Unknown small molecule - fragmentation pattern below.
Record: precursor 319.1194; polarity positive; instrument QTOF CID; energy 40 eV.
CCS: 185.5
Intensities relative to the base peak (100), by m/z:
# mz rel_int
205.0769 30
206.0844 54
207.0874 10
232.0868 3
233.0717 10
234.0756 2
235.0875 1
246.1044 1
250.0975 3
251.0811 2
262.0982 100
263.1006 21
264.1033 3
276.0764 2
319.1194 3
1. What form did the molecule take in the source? [M+H]+
2. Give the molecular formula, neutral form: C18H14N4O2
3. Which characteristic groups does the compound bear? amide, lactam, benzene ring, pyridine
4. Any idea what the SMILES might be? O=C1CN(C(=O)c2cc(-c3cccnc3)nc3ccccc23)CN1
5. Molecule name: 1-[2-(pyridin-3-yl)quinoline-4-carbonyl]imidazolidin-4-one
